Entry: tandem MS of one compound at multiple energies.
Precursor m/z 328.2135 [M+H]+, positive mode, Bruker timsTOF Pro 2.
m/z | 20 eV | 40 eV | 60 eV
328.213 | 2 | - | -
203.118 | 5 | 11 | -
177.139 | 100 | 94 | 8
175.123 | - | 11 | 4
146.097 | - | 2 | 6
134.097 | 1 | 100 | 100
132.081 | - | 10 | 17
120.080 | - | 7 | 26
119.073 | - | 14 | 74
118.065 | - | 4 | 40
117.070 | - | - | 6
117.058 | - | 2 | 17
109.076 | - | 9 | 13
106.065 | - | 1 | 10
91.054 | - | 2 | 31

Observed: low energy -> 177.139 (C11H17N2+) base peak; high energy -> 134.097 (C9H12N+) base peak.
fragments: 203.118 C12H15N2O+; 177.139 C11H17N2+; 175.123 C11H15N2+; 134.097 C9H12N+; 132.081 C9H10N+; 120.080 C8H10N+; 119.073 C8H9N+; 118.065 C8H8N+
formula: C18H25N5O
smiles: Cc1ccccc1N1CCN(C(=O)NCCc2cnn(C)c2)CC1
